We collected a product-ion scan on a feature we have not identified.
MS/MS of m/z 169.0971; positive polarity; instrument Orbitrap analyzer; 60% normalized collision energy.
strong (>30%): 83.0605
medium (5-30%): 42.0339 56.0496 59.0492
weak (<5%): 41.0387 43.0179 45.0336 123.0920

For [M+H]+ the neutral molecule weighs 169.0971 - 1.0073 = 168.0898.
No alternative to C8H12N2O2 lies within 5 ppm; its error is -0.3 ppm and RDBE is 4.
Peak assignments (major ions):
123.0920 C7H11N2+, loss of formic acid (or H2O + CO) (CH2O2)
83.0605 C4H7N2+, loss of C4H6O2
59.0492 C3H7O+, loss of C5H6N2O
45.0336 C2H5O+, loss of C6H8N2O
Bond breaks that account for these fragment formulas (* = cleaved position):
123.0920 *C(C)(C)n1ccc(C)n1
83.0605 *n1ccc(C)n1
Best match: 2-methyl-2-(3-methyl-1H-pyrazol-1-yl)propanoic acid (C8H12N2O2), SMILES Cc1ccn(C(C)(C)C(=O)O)n1
